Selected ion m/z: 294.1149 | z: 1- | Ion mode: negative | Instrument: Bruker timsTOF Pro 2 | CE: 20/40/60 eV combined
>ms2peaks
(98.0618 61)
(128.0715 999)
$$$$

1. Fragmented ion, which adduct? [M-H]-
2. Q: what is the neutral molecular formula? C15H18FNO4
3. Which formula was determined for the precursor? C15H17FNO4-
4. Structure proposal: C(=O)(O)C(CNC(=O)C1CCCOC1)c1ccc(F)cc1
